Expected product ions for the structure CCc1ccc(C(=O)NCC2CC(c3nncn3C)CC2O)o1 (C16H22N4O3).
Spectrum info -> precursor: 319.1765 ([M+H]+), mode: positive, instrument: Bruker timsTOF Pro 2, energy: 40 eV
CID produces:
1) 283.157 | 0.03
2) 205.109 | 0.18
3) 200.109 | 0.03
4) 162.103 | 0.91
5) 160.088 | 0.03
6) 150.103 | 0.03
7) 147.080 | 0.13
8) 146.072 | 0.03
9) 140.072 | 0.02
10) 134.072 | 0.02
11) 123.045 | 1.00
12) 97.065 | 0.02
13) 84.057 | 0.07
14) 79.055 | 0.05
Ion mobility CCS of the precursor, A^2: 178.2
